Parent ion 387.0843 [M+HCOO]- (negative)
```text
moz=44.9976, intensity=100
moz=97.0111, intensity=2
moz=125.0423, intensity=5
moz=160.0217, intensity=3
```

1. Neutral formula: C18H18N2OS2
2. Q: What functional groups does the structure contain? amide, pyridine, thiophene
3. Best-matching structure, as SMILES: Cc1ccsc1CCC(=O)NCc1ccnc(-c2ccsc2)c1
4. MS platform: Orbitrap ID-X
5. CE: 60% (normalized)
